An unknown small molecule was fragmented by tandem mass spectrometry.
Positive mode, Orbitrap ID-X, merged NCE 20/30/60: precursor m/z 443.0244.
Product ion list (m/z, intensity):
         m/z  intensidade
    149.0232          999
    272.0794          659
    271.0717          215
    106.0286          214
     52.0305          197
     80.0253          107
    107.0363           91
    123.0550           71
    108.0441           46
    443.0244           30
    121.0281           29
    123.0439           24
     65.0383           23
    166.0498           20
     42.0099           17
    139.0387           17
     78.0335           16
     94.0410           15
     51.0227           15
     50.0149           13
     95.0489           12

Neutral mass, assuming [M+H]+: 443.0244 - 1.0073 = 442.0171 Da.
The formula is C20H15BrN2O5 (+1.6 ppm, RDBE 14).
Interpreting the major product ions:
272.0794 C14H12N2O4+, loss of C6H4BrO
271.0717 C14H11N2O4+, loss of C6H5BrO
149.0232 C8H5O3+, loss of C12H11BrN2O2
123.0550 C6H7N2O+, loss of C14H9BrO4
108.0441 C6H6NO+, loss of C14H10BrNO4
107.0363 C6H5NO+, loss of C14H11BrNO4
106.0286 C6H4NO+, loss of C14H12BrNO4
80.0253 C5H4O+, loss of C15H12BrN2O4
52.0305 C4H4+, loss of C16H12BrN2O5
Proposed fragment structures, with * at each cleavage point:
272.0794 *Cc1ccc(C=NNC(=O)c2ccc3c(c2)OCO3)o1
271.0717 *Cc1ccc(C=NNC(=O)c2ccc3c(c2)OCO3)o1
149.0232 *C(=O)c1ccc2c(c1)OCO2
123.0550 *Cc1ccc(C=NN*)o1
In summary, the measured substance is O=C(NN=Cc1ccc(COc2ccc(Br)cc2)o1)c1ccc2c(c1)OCO2, of composition C20H15BrN2O5.
